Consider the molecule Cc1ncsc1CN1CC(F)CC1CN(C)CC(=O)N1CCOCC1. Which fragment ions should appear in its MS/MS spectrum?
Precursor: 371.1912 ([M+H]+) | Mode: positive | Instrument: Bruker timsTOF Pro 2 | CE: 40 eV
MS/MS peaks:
85.0113 3
102.0720 11 C5H9FN+
112.0222 100
213.0859 14 C10H14FN2S+
Ion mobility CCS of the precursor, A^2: 184.9
